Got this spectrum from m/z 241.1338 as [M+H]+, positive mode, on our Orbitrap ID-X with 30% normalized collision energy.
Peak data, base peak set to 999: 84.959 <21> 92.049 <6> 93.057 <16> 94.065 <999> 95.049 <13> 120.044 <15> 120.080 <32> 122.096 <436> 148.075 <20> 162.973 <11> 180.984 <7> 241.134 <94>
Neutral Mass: 240.1263
Formula: C15H16N2O
Precursor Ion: C15H17N2O+
Fragments: 122.096 C8H12N+; 120.080 C8H10N+; 94.065 C6H8N+
Groups: urea, benzene ring
Smiles: CCc1ccc(NC(=O)Nc2ccccc2)cc1
Name: INH14
